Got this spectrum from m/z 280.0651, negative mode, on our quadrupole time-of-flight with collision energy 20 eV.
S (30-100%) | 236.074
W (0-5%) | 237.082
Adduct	[M-H]-
Formula	C13H15NO4S
Precursor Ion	C13H14NO4S-
Fragments	236.074 C12H14NO2S-
Smiles	O=C(O)c1ccc(C(=O)N2CCC3(CCOC3)C2)s1
